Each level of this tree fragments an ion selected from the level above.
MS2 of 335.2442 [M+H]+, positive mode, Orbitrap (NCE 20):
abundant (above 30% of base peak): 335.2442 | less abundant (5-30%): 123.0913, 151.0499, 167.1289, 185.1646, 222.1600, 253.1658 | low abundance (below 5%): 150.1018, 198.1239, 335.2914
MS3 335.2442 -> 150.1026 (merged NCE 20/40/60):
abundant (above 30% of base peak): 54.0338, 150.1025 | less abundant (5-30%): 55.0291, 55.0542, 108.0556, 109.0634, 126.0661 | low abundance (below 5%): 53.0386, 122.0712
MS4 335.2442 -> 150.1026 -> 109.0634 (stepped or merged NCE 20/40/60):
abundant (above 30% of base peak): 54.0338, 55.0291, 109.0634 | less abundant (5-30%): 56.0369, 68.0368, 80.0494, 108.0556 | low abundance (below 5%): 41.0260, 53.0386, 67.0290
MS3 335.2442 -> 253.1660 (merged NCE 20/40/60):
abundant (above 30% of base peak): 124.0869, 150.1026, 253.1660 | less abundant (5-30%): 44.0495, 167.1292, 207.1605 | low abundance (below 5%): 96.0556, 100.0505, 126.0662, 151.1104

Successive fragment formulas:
C18H31N4O2+ -(C10H19NO2)-> C8H12N3+ -(C3H5)-> C5H7N3+
C18H31N4O2+ -(C6H10)-> C12H21N4O2+
{"formula": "C18H30N4O2", "smiles": "CCC(OC1CCCCC1)C(=O)NC(C)c1nnc2n1CCCC2"}
